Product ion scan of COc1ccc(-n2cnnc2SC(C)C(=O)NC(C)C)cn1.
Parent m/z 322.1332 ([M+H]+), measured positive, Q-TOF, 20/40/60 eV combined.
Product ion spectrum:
    moz = 86.0971 y = 2 ion = C5H12N+
    moz = 152.0046 y = 3
    moz = 167.0280 y = 13
    moz = 177.0781 y = 5 ion = C8H9N4O+
    moz = 207.0344 y = 3 ion = C8H7N4OS+
    moz = 209.0501 y = 3 ion = C8H9N4OS+
    moz = 235.0652 y = 36 ion = C10H11N4OS+
    moz = 262.0765 y = 2 ion = C11H12N5OS+
    moz = 263.0604 y = 100 ion = C11H11N4O2S+
    moz = 322.1336 y = 13 ion = C14H20N5O2S+
